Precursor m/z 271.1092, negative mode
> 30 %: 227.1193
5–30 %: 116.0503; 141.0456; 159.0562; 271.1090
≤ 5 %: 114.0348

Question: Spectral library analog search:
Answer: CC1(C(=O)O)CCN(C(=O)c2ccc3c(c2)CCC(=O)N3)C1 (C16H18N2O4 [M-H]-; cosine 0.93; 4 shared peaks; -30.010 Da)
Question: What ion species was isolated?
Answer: [M-H]-
Question: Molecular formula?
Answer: C15H16N2O3
Question: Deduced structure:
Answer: O=C(O)CC1CCCN1C(=O)c1cccc2cc[nH]c12
Question: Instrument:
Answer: Bruker timsTOF Pro 2
Question: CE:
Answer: 20/40/60 eV combined
Question: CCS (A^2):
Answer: 162.3
